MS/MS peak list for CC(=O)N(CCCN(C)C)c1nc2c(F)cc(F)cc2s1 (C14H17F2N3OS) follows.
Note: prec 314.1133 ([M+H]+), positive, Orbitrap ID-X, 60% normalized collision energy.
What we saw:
tall [>30%] | 199.014	227.045
medium [5-30%] | 58.065
short [<5%] | 86.096	172.003
